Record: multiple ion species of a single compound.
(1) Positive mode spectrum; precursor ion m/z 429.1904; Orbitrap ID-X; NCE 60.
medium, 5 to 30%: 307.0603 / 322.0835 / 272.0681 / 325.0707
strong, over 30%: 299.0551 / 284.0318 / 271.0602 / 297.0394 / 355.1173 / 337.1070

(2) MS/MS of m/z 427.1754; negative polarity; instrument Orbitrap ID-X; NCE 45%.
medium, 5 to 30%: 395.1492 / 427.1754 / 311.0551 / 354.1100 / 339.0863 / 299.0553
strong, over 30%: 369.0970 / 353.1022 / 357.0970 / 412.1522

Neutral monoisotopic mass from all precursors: 428.1831 from 429.1904 as [M+H]+, 428.1827 from 427.1754 as [M-H]-.
1. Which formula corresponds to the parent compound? C24H28O7
2. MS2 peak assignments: from the [M-H]- precursor, 412.1522 C23H24O7-, 395.1492 C23H23O6-, 357.0970 C19H17O7-, 353.1022 C20H17O6-, 311.0551 C17H11O6-
3. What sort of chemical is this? Benzopyrans
4. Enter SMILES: c1(CC=C(C)C)c(OC)c(O)cc2oc3cc(O)c(CCC(C)(C)O)c(O)c3c(=O)c12
5. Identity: Cratoxylone
